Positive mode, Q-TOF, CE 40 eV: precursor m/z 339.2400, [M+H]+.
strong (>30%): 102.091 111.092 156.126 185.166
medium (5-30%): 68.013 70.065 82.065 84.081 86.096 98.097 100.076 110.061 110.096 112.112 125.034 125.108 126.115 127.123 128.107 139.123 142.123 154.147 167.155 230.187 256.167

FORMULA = C17H30N4O3
GROUPS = amide, alcohol, tertiary amine, piperazine
NAME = 2-[3-ethyl-4-(2-hydroxypropyl)piperazin-1-yl]-N-[3-(propan-2-yl)-1,2-oxazol-5-yl]acetamide
SMILES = CCC1CN(CC(=O)Nc2cc(C(C)C)no2)CCN1CC(C)O
